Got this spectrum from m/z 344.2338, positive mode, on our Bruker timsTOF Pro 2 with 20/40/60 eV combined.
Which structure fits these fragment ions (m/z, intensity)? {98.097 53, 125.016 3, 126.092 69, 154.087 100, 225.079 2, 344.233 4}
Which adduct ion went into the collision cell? [M+H]+
Neutral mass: 343.2260
Calculated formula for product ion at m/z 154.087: C8H12NO2+
The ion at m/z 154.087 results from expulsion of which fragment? C12H18N2
Formula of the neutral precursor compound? C20H29N3O2
Detected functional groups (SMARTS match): amide, lactam, aniline nitrogen, benzene ring, piperidine
Compound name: 1-(2-{4-[(2-methylphenyl)amino]piperidin-1-yl}-2-oxoethyl)azepan-2-one
Connectivity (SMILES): Cc1ccccc1NC1CCN(C(=O)CN2CCCCCC2=O)CC1
